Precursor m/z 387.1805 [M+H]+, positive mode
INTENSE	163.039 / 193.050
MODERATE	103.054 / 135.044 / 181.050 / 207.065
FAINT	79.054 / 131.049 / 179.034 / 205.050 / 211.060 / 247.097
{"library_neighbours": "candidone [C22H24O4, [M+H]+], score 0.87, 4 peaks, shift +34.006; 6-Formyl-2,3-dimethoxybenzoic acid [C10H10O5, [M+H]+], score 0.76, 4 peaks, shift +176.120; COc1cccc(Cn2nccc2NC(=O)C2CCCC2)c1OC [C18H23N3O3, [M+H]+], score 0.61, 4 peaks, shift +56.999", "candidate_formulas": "C14H28ClFN4O5 (0.0 ppm), C22H26O6 (+0.7 ppm), C15H32ClN2O5P (-1.3 ppm), C16H27N4O5P (+3.4 ppm), C15H23FN6O5 (+4.7 ppm); 47 CHNOPSFCl formulas within 5 ppm", "formula": "C22H26O6", "diagnostic_ions": "135.044 = methylenedioxybenzyl or methoxybenzoyl", "smiles": "COc1cc(OC)c2c(c1CC(O)C(C)(C)O)OC(c1ccccc1)CC2=O", "instrument": "Orbitrap ID-X", "collision_energy": "NCE 60"}
